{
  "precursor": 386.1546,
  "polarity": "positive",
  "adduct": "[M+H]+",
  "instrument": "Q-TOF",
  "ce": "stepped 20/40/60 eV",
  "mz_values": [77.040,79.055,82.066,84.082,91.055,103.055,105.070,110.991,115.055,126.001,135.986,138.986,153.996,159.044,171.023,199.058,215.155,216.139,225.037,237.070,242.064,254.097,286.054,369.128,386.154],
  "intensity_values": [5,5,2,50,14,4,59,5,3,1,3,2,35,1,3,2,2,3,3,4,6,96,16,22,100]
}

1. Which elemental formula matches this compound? C20H23N3O3S
2. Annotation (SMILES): NC(=O)c1csc(C(=O)NC2CCN(C(=O)CCc3ccccc3)CC2)c1
